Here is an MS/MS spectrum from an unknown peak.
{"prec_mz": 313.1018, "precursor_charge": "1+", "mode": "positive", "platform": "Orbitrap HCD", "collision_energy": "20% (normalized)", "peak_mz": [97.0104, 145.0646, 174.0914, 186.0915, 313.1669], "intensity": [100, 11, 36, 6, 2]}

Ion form [M+H-H2O]+; neutral M computed as 313.1018 + 17.0033 = 330.1051.
34 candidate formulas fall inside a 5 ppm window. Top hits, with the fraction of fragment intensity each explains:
C14H19FN2O4S +0.4 ppm, 100%
C11H24Cl2N4OS +0.9 ppm, 100%
C17H18N2O3S +3.9 ppm, 100%
Result: C17H18N2O3S (+3.9 ppm, RDBE 10). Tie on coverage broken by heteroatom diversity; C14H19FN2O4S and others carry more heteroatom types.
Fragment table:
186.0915 C12H12NO+, loss of C5H5NOS
174.0914 C11H12NO+, loss of C6H5NOS
145.0646 C10H9O+, loss of C7H8N2OS
97.0104 C5H5S+, loss of C12H12N2O2
Assign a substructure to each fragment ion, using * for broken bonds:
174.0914 *NCC(*)(C)c1cc2ccccc2o1
145.0646 *C(*)(C)c1cc2ccccc2o1
97.0104 *Cc1cccs1
This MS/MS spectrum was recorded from CC(O)(CNC(=O)NCc1cccs1)c1cc2ccccc2o1, which has the formula C17H18N2O3S.
